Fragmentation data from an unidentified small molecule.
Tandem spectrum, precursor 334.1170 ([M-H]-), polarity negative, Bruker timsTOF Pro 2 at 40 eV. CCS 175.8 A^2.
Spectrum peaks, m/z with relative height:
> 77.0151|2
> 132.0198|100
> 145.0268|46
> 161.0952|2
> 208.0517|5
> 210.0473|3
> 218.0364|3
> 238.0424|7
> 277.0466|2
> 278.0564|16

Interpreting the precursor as [M-H]- gives M = 334.1170 + 1.0073, i.e. 335.1243 Da.
Accurate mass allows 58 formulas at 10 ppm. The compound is C17H16F3N3O (-0.8 ppm, 10 rings plus double bonds).
Peak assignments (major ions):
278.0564 C13H7F3N3O-, loss of butene (C4H8)
238.0424 C13H5FN3O-, loss of C4H10F2
208.0517 C12H6N3O-, loss of C5H9F3
145.0268 C7H4F3-, loss of C10H11N3O
132.0198 C6H2N3O-, loss of C11H13F3
Portions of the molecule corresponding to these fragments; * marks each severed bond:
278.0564 *n1cc(C#N)cc1NC(=O)c1ccccc1C(F)(F)F
208.0517 *c1ccccc1C(=O)Nc1cc(C#N)cn1*
145.0268 *c1ccccc1C(F)(F)F
132.0198 *C(=O)Nc1cc(C#N)cn1*
Correct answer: CC(C)(C)n1cc(C#N)cc1NC(=O)c1ccccc1C(F)(F)F with formula C17H16F3N3O
